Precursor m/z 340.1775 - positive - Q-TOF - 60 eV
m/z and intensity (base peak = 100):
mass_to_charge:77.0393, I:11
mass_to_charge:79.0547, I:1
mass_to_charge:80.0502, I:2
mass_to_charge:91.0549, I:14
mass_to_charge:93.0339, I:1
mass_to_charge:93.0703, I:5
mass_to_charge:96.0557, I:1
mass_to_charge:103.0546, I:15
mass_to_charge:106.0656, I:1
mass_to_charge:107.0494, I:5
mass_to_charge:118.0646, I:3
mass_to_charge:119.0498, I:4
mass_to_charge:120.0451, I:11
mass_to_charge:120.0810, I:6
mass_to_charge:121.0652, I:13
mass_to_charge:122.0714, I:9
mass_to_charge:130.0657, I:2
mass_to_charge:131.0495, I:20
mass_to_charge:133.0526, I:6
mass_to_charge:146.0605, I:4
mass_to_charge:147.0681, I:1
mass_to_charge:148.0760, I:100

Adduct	[M+H]+
Formula	C18H21N5O2
Groups	amide, secondary amine, aniline nitrogen, benzene ring, piperazine, pyrimidine
Name	5-[4-(pyrimidin-2-yl)piperazine-1-carbonyl]-2,3,4,5-tetrahydro-1,4-benzoxazepine
Smiles	O=C(C1NCCOc2ccccc21)N1CCN(c2ncccn2)CC1
